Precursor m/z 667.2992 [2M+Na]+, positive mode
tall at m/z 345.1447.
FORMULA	C17H18N6O
INSTRUMENT	Bruker timsTOF Pro 2
COLLISION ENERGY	60 eV
CCS	269.0
